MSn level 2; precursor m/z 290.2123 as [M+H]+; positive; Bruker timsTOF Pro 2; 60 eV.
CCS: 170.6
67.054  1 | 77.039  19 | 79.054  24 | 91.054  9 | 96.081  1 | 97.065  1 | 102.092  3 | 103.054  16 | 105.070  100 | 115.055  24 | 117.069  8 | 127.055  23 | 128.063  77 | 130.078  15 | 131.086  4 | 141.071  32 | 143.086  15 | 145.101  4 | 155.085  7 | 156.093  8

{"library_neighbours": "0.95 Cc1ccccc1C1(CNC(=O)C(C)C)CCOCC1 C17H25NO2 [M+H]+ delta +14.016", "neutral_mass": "289.2042", "formula": "C18H27NO2", "fragments": "141.071 C11H9+; 128.063 C10H8+; 127.055 C10H7+; 115.055 C9H7+; 105.070 C8H9+; 103.054 C8H7+; 79.054 C6H7+; 77.039 C6H5+", "smiles": "Cc1ccccc1C1(CNC(=O)CC(C)C)CCOCC1"}
